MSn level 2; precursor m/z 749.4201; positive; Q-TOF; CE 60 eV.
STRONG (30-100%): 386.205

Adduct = [2M+Na]+
Neutral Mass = 363.2158
Formula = C19H29N3O4
